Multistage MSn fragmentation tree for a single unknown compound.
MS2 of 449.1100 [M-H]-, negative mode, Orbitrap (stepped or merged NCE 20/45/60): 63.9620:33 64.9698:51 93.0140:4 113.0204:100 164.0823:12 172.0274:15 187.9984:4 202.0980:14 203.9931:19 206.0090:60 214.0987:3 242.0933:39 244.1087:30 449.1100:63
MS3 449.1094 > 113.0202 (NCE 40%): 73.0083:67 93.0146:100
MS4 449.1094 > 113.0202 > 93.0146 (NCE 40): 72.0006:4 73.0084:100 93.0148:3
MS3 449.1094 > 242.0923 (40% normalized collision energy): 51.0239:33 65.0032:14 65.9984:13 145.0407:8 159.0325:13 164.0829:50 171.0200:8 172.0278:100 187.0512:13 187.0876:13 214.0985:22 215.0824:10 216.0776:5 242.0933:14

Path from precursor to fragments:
C20H19F2N4O4S- -(C14H16N4O4S)-> C6H3F2- -(FH)-> C6H2F-
C20H19F2N4O4S- -(C7H7F2NO2S)-> C13H12N3O2-
1. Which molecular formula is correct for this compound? C20H20F2N4O4S
2. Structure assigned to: N-[(2,5-DIFLUOROPHENYL)METHYL]-2-METHYL-5-[4-(PYRROLIDINE-1-CARBONYL)-1H-PYRAZOL-5-YL]FURAN-3-SULFONAMIDE
3. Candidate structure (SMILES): Cc1oc(-c2[nH]ncc2C(=O)N2CCCC2)cc1S(=O)(=O)NCc1cc(F)ccc1F
